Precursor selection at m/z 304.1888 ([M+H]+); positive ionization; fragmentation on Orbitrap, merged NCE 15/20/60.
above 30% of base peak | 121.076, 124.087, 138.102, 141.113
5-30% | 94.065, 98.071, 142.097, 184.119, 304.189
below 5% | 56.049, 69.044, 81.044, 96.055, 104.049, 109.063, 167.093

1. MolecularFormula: C14H21N7O
2. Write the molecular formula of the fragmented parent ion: C14H22N7O+
3. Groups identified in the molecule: urea, pyrazole
4. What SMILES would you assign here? O=C(NC(C)c1n[nH]c(CC)n1)NC1CCCc2cn[nH]c21
